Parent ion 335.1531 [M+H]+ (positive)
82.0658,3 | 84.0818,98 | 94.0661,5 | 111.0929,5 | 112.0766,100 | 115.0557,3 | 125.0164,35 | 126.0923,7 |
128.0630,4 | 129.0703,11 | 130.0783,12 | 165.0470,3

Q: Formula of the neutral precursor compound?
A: C18H23ClN2O2
Q: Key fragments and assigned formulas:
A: 125.0164 C7H6Cl+, 112.0766 C6H10NO+, 84.0818 C5H10N+
Q: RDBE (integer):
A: 8
Q: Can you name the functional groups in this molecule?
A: amide; benzene ring; piperidine; aryl chloride
Q: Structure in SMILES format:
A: CC(=O)N1CCCC(C(=O)N2CC(Cc3ccccc3Cl)C2)C1
Q: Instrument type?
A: Bruker timsTOF Pro 2
Q: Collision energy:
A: 60 eV
Q: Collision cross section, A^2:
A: 178.6
